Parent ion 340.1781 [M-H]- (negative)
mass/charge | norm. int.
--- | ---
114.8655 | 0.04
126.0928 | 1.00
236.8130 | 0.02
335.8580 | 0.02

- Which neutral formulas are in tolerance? C18H23N5O2 (+0.6 ppm), C13H29FN3O4P (-7.6 ppm), C10H24FN7O5 (+9.0 ppm), C15H33ClNO3P (-9.6 ppm); 30 CHNOPSFCl formulas within 10 ppm
- Top-ranked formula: C18H23N5O2
- Which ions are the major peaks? 126.0928 C7H12NO-
- Elucidated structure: O=C(Cn1cnc(NC(=O)C2CCCCC2)n1)NCc1ccccc1
- Instrument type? Bruker timsTOF Pro 2
- CE: 40 eV
- Collision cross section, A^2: 195.2
